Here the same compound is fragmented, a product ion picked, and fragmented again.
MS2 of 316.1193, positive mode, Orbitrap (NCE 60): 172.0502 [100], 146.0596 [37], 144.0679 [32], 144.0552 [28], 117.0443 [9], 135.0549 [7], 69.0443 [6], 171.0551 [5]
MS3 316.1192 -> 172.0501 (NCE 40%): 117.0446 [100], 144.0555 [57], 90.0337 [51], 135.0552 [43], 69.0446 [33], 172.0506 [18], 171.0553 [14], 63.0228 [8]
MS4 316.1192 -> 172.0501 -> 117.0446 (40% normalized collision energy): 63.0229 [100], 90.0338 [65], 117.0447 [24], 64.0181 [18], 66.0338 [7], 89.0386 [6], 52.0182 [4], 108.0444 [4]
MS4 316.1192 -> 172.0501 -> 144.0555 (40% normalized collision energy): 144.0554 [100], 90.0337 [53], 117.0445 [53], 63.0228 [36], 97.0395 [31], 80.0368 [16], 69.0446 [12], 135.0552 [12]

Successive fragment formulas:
C18H14N5O+ -(C9H8N2)-> C9H6N3O+ -(C2HNO)-> C7H5N2+
C18H14N5O+ -(C9H8N2)-> C9H6N3O+ -(CO)-> C8H6N3+
1. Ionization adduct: [M+H]+
2. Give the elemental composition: C18H13N5O
3. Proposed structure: O=C(Nc1cccc2ncccc12)c1ccc(-n2cccn2)nc1
